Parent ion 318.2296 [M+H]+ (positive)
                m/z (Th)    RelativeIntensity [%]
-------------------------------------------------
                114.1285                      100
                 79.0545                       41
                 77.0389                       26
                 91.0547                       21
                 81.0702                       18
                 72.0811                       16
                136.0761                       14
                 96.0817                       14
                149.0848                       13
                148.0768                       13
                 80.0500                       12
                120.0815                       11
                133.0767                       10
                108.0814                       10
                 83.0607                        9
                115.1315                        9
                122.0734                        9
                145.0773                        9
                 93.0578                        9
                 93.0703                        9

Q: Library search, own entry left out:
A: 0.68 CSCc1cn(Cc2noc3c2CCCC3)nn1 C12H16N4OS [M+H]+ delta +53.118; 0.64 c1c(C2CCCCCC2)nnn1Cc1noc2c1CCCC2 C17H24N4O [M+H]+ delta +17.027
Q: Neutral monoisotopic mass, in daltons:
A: 317.2216
Q: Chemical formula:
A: C17H27N5O
Q: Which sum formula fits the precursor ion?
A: C17H28N5O+
Q: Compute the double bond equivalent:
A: 7
Q: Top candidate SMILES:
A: CC(C)N(Cc1cn(Cc2noc3c2CCCC3)nn1)C(C)C
Q: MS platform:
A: Bruker timsTOF Pro 2
Q: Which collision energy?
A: 40 eV
Q: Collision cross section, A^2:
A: 183.7
